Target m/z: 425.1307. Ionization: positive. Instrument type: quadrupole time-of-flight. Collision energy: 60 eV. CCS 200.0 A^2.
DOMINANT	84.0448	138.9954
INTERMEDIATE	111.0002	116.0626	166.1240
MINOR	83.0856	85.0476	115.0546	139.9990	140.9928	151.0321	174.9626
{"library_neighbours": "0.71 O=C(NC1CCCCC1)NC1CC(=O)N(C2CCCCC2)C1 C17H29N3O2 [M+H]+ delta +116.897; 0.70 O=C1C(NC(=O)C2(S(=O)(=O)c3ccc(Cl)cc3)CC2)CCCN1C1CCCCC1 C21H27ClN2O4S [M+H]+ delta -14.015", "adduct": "[M+H]+", "formula": "C20H25ClN2O4S", "fragments": "166.1240 C10H16NO+; 111.0002 C6H4Cl+; 84.0448 C4H6NO+; 83.0856 C6H11+", "smiles": "O=C1CC(NC(=O)C2(S(=O)(=O)c3ccc(Cl)cc3)CC2)CN1C1CCCCC1", "name": "1-(4-chlorobenzenesulfonyl)-N-(1-cyclohexyl-5-oxopyrrolidin-3-yl)cyclopropane-1-carboxamide"}
